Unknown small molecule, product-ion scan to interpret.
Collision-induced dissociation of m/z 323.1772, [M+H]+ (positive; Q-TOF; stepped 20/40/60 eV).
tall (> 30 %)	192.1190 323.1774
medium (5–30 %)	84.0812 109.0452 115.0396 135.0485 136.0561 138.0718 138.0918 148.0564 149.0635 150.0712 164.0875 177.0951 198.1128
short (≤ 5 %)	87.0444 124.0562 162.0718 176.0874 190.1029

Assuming [M+H]+, subtracting the adduct gives 323.1772 - 1.0073 = 322.1699 Da for the neutral.
Neutral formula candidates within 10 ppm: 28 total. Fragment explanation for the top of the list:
C17H23FN2O3 +2.0 ppm, 94%
C17H26N2O2S -4.9 ppm, 79%
C15H20F2N6 -5.7 ppm, 83%
C12H26N4O4S +7.6 ppm, 88%
The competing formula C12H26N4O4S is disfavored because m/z 109.0452, explained by C17H23FN2O3 as C7H6F+, is not a subformula ion of it.
Scoring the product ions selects C17H23FN2O3 (mass error +2.0 ppm, RDBE 7).
Going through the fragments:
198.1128 C10H16NO3+, loss of C7H8FN
192.1190 C12H15FN+, loss of C5H9NO3
177.0951 C11H12FN+, loss of C6H12NO3
164.0875 C10H11FN+, loss of C7H13NO3
149.0635 C9H8FN+, loss of C8H16NO3
138.0718 C8H9FN+, loss of C9H15NO3
136.0561 C8H7FN+, loss of C9H17NO3
109.0452 C7H6F+, loss of C10H18N2O3; fluorobenzyl
84.0812 C5H10N+, loss of C12H14FNO3; tetrahydropyridinium (piperidine type)
Suggested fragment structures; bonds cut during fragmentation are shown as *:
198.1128 *CCCC(C*)NC(=O)CCC(=O)OC
192.1190 *C1CCCN(c2ccc(F)cc2C)C1
177.0951 *c1cc(F)ccc1N1CCCC(*)C1
109.0452 *c1ccc(F)cc1C
These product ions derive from COC(=O)CCC(=O)NC1CCCN(c2ccc(F)cc2C)C1, molecular formula C17H23FN2O3.
